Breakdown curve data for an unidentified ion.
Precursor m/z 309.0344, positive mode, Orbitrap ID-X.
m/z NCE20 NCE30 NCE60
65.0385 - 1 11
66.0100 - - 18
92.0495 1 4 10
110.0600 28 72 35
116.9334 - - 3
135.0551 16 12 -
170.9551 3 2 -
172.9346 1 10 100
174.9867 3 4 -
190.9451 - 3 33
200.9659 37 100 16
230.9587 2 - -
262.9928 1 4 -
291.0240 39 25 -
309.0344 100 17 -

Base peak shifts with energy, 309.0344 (C12H14BrN4O+) first, then 172.9346 (C4H2BrN2O+) at the top of the ramp.
{"adduct": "[M+H]+", "fragments": "291.0240 C12H12BrN4+; 200.9659 C6H6BrN2O+; 172.9346 C4H2BrN2O+; 135.0551 C7H7N2O+", "formula": "C12H13BrN4O", "smiles": "CCn1ncc(Br)c1C(=O)NCc1ccccn1"}
